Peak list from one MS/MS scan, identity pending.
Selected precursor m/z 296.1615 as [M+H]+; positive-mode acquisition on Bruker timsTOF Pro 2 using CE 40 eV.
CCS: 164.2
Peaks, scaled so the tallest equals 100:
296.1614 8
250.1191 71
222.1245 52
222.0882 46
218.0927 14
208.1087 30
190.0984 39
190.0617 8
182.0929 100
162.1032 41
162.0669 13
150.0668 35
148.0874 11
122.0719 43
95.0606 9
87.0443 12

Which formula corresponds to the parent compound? C14H21N3O4
Which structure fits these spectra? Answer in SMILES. CCOC1(c2nnc3n2CC(C(=O)OC)CC3)CCOC1
